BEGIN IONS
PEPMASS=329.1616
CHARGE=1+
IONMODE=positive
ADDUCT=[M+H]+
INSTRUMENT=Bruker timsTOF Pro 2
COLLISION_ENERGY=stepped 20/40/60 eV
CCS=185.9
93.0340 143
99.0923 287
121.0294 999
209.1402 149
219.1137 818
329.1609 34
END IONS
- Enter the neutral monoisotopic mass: 328.1535
- Molecular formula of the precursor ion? C17H21N4O3+
- Name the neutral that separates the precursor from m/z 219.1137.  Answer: C5H6N2O
- What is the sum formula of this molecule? C17H20N4O3
- Any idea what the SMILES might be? O=C(c1ccc(O)cc1)N1CCN(Cc2nc(C3CC3)no2)CC1
